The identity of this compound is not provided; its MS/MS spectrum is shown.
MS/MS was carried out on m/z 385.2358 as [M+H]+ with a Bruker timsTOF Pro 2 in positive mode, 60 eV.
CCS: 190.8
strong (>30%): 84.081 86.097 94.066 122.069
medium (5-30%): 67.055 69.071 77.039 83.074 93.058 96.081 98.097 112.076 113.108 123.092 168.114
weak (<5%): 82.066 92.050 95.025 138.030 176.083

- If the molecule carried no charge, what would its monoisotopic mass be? 384.2274
- Ion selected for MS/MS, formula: C20H29N6O2+
- Formula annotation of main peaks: 94.066 C6H8N+; 86.097 C5H12N+; 84.081 C5H10N+
- Propose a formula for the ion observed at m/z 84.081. C5H10N+
- Neutral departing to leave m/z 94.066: C14H21N5O2
- Can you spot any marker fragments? 84.081 = tetrahydropyridinium (piperidine type)
- Give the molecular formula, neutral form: C20H28N6O2
- Equivalents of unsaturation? 10
- Substructure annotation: amide; piperidine
- Which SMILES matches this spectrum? O=C(Cc1noc(C2CCc3nnn(C4CCCC4)c3C2)n1)N1CCCCC1
